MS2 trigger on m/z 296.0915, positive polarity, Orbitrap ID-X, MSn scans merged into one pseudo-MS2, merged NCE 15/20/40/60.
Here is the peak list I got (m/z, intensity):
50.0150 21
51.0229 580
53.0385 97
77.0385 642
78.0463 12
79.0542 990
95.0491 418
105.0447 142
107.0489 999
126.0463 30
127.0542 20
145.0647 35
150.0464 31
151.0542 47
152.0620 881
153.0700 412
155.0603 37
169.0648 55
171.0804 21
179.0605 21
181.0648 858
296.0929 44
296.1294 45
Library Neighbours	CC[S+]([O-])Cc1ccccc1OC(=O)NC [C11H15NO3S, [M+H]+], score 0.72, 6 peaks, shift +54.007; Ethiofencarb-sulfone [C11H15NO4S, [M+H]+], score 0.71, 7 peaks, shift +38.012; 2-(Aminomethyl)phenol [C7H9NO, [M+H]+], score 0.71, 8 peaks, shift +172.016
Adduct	[M+H-H2O]+
Neutral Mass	313.0950
Candidate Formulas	C17H15NO5 (-0.7 ppm), C10H18ClF2N5S (+2.7 ppm), C12H24ClNO2S2 (+3.5 ppm); 26 CHNOPSFCl formulas within 5 ppm
Formula	C17H15NO5
Precursor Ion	C17H14NO4+
Rdbe	11
Smiles	O=C(NCCC(O)c1ccco1)c1cc(=O)c2ccccc2o1
